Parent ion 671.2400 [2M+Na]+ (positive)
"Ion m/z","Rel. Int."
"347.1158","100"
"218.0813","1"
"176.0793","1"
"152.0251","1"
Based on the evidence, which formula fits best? C14H20N4O3S
Parent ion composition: C28H40N8NaO6S2+
Identify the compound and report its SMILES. c1cc(C(COC)NC(=O)Nc2nnc(CC)s2)oc1CC
Which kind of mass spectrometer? Bruker timsTOF Pro 2
Collision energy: 20 eV
CCS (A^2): 267.9
